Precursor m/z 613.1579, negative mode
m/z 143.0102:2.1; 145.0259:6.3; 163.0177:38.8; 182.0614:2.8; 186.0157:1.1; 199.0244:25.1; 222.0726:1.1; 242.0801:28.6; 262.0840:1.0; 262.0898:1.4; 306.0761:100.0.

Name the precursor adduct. [2M-H]-. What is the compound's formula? C13H13F4NO3. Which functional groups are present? carboxylic acid, amide, benzene ring, trifluoromethyl, aryl fluoride. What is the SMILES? CC(C)C(NC(=O)c1cccc(C(F)(F)F)c1F)C(=O)O. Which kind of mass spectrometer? Bruker timsTOF Pro 2. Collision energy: 20/40/60 eV combined. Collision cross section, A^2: 229.0.
